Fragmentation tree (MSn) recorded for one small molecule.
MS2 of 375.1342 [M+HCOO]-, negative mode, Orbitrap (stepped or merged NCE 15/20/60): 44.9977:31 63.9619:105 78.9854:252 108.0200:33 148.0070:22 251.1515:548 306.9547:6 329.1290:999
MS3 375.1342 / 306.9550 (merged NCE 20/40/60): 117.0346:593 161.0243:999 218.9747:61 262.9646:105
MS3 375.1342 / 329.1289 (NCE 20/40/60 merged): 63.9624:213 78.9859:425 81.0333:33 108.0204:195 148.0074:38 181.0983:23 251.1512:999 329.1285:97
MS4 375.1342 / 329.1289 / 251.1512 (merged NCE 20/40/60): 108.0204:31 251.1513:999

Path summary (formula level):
C14H23N4O6S-, minus CH2O2 gives C13H21N4O4S-, minus CH2O2S gives C12H19N4O2-
{"formula": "C13H22N4O4S", "smiles": "CN(CC(=O)Nc1cnn(CC2CCOCC2)c1)S(C)(=O)=O"}
